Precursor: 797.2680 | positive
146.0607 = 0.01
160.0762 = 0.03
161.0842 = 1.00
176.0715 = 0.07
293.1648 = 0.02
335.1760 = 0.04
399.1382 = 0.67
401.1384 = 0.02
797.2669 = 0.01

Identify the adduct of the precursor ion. [2M+H]+. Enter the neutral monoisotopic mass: 398.1300. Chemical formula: C21H22N2O4S. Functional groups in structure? amide, aniline nitrogen, sulfonamide, benzene ring, furan. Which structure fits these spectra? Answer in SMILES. CC(=O)N1CCCc2ccc(S(=O)(=O)Nc3ccc4oc(C)c(C)c4c3)cc21. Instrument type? Bruker timsTOF Pro 2. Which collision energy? 20/40/60 eV combined. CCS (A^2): 268.9.
